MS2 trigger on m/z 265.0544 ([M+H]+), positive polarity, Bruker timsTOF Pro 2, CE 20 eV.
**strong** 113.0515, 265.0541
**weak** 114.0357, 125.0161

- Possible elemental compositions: C13H10ClFN2O (+2.1 ppm), C5H8F4N4O4 (-4.0 ppm), C11H15ClFO2P (-4.2 ppm); 37 CHNOPSFCl formulas within 10 ppm
- Which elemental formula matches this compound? C13H10ClFN2O
- Translate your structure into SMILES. O=C(Cc1cccc(Cl)c1)Nc1ccncc1F
